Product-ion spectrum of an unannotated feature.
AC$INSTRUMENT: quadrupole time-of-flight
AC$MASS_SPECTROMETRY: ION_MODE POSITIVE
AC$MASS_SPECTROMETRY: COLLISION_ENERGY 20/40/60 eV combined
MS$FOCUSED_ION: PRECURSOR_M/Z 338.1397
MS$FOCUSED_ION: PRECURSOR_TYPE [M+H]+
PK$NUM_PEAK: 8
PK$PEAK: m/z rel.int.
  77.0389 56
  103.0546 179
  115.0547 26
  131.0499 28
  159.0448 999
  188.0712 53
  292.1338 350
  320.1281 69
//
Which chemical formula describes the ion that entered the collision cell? C20H20NO4+
Which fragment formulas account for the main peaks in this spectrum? 320.1281 C20H18NO3+; 292.1338 C19H18NO2+; 159.0448 C10H7O2+; 103.0546 C8H7+; 77.0389 C6H5+
Based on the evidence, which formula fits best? C20H19NO4
Degree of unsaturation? 12
Which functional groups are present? carboxylic acid, amide, benzene ring, furan
Predicted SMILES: Cc1c(C(=O)NCC(C)(C(=O)O)c2ccccc2)oc2ccccc12
